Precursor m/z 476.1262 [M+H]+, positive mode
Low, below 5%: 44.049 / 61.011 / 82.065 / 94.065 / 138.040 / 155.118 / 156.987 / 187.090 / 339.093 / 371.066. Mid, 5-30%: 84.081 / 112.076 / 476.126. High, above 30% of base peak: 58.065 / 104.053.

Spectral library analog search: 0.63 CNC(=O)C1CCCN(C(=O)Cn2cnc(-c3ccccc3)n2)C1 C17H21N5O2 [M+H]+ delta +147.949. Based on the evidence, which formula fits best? C20H30ClN3O2S3. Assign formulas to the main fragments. 112.076 C6H10NO+; 104.053 C4H10NS+; 84.081 C5H10N+; 58.065 C3H8N+; 44.049 C2H6N+. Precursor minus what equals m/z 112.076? C14H21ClN2OS3. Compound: 6H05. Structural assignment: c1cc(SCC(=O)N2CCC(C(=O)NCCSSCCN(C)C)CC2)ccc1Cl. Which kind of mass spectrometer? Orbitrap ID-X. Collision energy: merged NCE 20/30/60.
